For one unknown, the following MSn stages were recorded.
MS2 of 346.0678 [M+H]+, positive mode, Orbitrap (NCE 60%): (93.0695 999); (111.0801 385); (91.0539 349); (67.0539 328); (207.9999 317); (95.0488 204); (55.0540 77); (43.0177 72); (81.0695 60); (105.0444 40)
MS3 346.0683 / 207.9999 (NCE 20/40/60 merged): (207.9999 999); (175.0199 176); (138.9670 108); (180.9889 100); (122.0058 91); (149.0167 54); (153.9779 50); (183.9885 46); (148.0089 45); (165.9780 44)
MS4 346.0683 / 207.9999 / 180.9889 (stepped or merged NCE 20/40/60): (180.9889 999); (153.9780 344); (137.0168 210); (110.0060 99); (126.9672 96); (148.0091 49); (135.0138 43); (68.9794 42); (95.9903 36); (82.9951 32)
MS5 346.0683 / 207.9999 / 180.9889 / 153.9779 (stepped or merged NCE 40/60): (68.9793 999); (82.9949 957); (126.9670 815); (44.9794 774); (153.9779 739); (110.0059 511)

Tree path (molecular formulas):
C16H16N3O2S2+, minus C8H10O2 gives C8H6N3S2+, minus CHN gives C7H5N2S2+, minus CHN gives C6H4NS2+
Identify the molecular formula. C16H15N3O2S2
Molecular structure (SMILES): c1cc2scnc2c2sc(NC(=O)C3OCC4CCCC43)nc12
